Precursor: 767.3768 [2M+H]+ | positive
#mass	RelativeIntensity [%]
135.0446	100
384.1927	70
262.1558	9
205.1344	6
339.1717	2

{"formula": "C21H25N3O4", "fragments": "384.1927 C21H26N3O4+, 262.1558 C14H20N3O2+, 135.0446 C8H7O2+", "diagnostic_ions": "135.0446 = methylenedioxybenzyl or methoxybenzoyl", "smiles": "CCCC(=O)Nc1cccc(NCC(=O)NCc2ccc3c(c2)OCO3)c1C", "instrument": "Bruker timsTOF Pro 2", "collision_energy": "stepped 20/40/60 eV", "ccs": "272.5"}
